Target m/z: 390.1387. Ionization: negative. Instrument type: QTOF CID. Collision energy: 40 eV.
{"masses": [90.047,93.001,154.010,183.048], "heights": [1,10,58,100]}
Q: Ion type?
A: [M+HCOO]-
Q: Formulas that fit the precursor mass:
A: C19H23NO3S (+1.8 ppm), C17H20FN5S (-5.4 ppm), C19H20FNO4 (+8.3 ppm); 59 CHNOPSFCl formulas within 10 ppm
Q: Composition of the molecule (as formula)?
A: C19H23NO3S
Q: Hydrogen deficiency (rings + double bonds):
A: 9
Q: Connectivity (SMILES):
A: CCc1ccc(CNC(=O)Cc2cccc(S(=O)(=O)CC)c2)cc1
